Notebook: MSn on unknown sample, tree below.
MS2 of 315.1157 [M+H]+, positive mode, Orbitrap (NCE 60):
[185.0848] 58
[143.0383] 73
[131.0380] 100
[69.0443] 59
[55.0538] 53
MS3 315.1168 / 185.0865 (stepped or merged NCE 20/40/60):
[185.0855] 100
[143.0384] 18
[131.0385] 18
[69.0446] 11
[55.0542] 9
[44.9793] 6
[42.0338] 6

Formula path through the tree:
C10H19N8S2+, minus C3H6N4S gives C7H13N4S+
{"formula": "C10H18N8S2", "smiles": "Cc1nnc(SCCCCSc2nnc(C)n2N)n1N"}
